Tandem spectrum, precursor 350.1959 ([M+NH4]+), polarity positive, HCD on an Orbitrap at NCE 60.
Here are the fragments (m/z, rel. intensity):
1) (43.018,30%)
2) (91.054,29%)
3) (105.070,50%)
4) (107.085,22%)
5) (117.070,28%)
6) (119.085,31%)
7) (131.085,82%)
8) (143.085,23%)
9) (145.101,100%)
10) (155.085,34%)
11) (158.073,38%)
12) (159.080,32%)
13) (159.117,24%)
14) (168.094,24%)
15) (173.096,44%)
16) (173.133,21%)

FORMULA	C19H24O5
CLASS	Terpene lactones
NAME	Arnicolide D
SMILES	C=C(C)C(=O)OC1C2C(CC(C)C3C=CC(=O)C31C)OC(=O)C2C
REPORTED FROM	Arnica montana, Arnica acaulis
